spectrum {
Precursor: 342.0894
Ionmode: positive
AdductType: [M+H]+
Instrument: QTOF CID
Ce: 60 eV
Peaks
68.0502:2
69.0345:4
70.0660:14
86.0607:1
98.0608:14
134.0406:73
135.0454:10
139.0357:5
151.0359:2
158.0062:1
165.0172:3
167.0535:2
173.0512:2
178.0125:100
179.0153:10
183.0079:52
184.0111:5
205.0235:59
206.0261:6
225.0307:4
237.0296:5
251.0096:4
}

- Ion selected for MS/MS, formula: C15H15F3N3OS+
- Major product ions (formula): 251.0096 C11H5F2N2OS+; 237.0296 C11H7F2N2S+; 205.0235 C10H6FN2S+; 98.0608 C5H8NO+; 70.0660 C4H8N+; 69.0345 C4H5O+
- Identify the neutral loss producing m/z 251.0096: C4H10FN
- Hallmark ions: 70.0660 = pyrrolinium (proline/pyrrolidine immonium)
- State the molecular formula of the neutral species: C15H14F3N3OS
- What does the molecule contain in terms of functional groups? amide, secondary amine, benzene ring, pyrrolidine, thiazole, trifluoromethyl
- Candidate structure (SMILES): O=C(Nc1nc(-c2ccccc2C(F)(F)F)cs1)C1CCNC1
